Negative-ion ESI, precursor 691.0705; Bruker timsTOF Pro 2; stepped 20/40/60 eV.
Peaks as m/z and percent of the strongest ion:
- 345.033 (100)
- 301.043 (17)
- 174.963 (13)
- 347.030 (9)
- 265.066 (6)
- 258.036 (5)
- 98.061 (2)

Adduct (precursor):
[2M-H]-
Empirical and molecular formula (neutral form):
C13H15ClN2O5S
Which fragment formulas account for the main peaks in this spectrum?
258.036 C11H13ClNO2S-, 174.963 C6H4ClO2S-
Candidate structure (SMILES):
NC(=O)C1CCCN(S(=O)(=O)c2ccc(C(=O)O)cc2Cl)C1
